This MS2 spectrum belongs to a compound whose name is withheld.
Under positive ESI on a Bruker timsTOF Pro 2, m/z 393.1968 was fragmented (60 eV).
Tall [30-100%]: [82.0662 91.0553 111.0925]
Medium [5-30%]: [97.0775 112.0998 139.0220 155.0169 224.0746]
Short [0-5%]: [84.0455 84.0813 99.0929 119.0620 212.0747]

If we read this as [M+H]+, the neutral should be 393.1968 - 1.0073 = 392.1895 Da.
Mass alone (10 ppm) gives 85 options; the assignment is C19H28N4O3S, error +3.3 ppm, RDBE 8.
Proposed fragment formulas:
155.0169 C7H7O2S+, loss of C12H22N4O
112.0998 C6H12N2+, loss of C13H17N2O3S
111.0925 C6H11N2+, loss of C13H18N2O3S
91.0553 C7H7+, loss of C12H22N4O3S
82.0662 C5H8N+, loss of C14H21N3O3S
Each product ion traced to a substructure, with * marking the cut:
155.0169 *S(=O)(=O)c1ccc(C)cc1
112.0998 *CN1CCCN(*)CC1
111.0925 *CN1CCCN(*)CC1
91.0553 *c1ccc(C)cc1
Identified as Cc1ccc(S(=O)(=O)N2CCCN(Cc3noc(C(C)(C)C)n3)CC2)cc1 (molecular formula C19H28N4O3S).
